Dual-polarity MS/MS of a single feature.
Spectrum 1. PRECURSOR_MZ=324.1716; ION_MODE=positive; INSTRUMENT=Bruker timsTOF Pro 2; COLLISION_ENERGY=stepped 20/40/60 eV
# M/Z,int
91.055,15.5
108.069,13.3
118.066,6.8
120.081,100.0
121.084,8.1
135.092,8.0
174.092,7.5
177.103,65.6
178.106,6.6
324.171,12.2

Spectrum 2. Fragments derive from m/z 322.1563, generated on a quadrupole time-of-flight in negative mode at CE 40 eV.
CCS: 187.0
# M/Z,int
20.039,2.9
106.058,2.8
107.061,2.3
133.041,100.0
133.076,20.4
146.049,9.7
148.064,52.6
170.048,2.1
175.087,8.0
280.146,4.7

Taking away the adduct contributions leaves 323.1643 from 324.1716 as [M+H]+; 323.1636 from 322.1563 as [M-H]-.
Question: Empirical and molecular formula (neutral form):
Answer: C19H21N3O2
Question: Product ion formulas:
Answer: from the [M-H]- precursor, 175.087 C10H11N2O-; 148.064 C8H8N2O-; 146.049 C8H6N2O-; 133.076 C8H9N2-; 133.041 C7H5N2O-
Question: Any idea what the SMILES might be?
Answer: CC(=O)Nc1cccc(NC2CCN(c3ccc(C)cc3)C2=O)c1
